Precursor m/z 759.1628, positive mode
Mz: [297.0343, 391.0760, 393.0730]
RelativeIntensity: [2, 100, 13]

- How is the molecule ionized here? [2M+Na]+
- Neutral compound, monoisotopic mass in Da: 368.0864
- Formula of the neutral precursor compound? C16H20N2O4S2
- Instrument: Bruker timsTOF Pro 2
- Energy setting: 20/40/60 eV combined
- Collision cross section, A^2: 263.3
